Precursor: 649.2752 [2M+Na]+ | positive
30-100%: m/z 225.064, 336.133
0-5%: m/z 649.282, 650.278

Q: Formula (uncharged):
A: C17H19N3O3
Q: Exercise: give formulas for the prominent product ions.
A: 336.133 C17H19N3NaO3+; 225.064 C11H10N2NaO2+
Q: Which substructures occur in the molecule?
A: carboxylic acid, amide, benzene ring, piperidine, pyrazole
Q: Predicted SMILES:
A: C1CCN(C(=O)c2cc(C)n(-c3ccccc3)n2)C(C(=O)O)C1
Q: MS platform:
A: Bruker timsTOF Pro 2
Q: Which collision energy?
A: stepped 20/40/60 eV
Q: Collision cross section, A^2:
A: 248.1
